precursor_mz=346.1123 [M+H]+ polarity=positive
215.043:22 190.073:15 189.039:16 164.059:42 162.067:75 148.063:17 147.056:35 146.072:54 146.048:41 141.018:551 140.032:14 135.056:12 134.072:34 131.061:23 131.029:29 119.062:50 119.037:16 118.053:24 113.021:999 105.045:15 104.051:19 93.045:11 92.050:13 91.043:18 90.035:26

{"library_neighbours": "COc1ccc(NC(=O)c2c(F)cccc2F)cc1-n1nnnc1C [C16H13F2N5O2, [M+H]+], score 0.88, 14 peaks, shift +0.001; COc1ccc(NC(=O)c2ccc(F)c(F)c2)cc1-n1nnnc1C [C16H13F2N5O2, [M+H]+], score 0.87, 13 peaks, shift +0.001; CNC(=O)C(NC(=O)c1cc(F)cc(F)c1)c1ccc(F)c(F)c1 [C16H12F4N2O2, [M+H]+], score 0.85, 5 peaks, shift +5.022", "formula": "C16H13F2N5O2", "smiles": "COc1ccc(NC(=O)c2cc(F)cc(F)c2)cc1-n1nnnc1C", "name": "3,5-difluoro-N-[4-methoxy-3-(5-methyl-1H-1,2,3,4-tetrazol-1-yl)phenyl]benzamide", "instrument": "Bruker timsTOF Pro 2", "collision_energy": "60 eV"}
